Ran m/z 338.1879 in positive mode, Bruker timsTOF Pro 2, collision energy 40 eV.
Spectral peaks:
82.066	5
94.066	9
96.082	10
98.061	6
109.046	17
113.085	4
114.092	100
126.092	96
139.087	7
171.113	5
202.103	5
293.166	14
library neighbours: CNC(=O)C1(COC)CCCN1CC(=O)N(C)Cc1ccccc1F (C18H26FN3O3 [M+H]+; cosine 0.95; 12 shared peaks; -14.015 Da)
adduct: [M+H]+
candidate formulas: C17H24FN3O3 (+1.3 ppm), C15H29FNO4P (-3.6 ppm), C14H28FN3O3S (-8.7 ppm); 28 CHNOPSFCl formulas within 10 ppm
formula: C17H24FN3O3
fragments: 126.092 C7H12NO+, 114.092 C6H12NO+, 109.046 C7H6F+
smiles: COCC1(C(N)=O)CCCN1CC(=O)N(C)Cc1ccccc1F
name: 1-({[(2-fluorophenyl)methyl](methyl)carbamoyl}methyl)-2-(methoxymethyl)pyrrolidine-2-carboxamide
